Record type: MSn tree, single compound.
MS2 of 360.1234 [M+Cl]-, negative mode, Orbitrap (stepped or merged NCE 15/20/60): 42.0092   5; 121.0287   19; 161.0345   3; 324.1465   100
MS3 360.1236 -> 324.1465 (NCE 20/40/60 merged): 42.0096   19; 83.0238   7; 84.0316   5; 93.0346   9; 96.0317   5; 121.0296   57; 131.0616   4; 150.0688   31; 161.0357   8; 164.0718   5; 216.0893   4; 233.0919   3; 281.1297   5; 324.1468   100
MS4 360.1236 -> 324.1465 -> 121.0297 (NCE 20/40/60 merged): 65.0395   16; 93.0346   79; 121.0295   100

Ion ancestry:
C17H19ClN5O2- -(ClH)-> C17H18N5O2-
- Identify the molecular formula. C17H19N5O2
- Structure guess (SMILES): CCOc1cccc(CNc2nn[nH]n2)c1OCc1ccccc1
